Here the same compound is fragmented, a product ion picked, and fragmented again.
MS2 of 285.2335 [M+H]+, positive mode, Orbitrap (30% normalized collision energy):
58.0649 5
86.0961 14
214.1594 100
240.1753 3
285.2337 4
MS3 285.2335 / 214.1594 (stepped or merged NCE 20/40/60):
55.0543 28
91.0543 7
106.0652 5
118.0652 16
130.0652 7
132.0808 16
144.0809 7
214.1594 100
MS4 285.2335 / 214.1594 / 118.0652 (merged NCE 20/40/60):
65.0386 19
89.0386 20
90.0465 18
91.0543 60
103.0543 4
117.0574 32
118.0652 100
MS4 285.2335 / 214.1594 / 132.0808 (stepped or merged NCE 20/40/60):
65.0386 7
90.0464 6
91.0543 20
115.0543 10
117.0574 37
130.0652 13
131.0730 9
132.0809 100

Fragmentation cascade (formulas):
C19H29N2+, minus C4H9N gives C15H20N+
Anyone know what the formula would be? C19H28N2
Top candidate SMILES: CN(C)CCCn1c2c(c3ccccc31)CCCCCC2
Name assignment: Iprindole
